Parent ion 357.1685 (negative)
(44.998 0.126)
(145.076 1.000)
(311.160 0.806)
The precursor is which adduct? [M+HCOO]-
exact_mass_neutral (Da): 312.1699
What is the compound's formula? C16H20N6O
Which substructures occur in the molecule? alcohol, aniline nitrogen, benzene ring, pyrazole, pyrimidine
In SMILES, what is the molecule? Cc1cc(C)cc(Nc2nc(NCCO)c3cnn(C)c3n2)c1
MS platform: Orbitrap ID-X
CE: stepped or merged NCE 15/20/60
